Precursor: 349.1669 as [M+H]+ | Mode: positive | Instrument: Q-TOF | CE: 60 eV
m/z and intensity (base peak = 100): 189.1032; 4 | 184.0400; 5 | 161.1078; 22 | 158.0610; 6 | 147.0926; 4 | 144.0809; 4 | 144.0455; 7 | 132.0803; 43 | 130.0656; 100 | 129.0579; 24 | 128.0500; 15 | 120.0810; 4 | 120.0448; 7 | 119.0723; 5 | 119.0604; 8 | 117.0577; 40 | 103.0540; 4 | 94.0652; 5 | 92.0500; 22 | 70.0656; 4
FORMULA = C20H20N4O2
SMILES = NC(=O)c1cn(CC(=O)N2CCCC2c2cccnc2)c2ccccc12
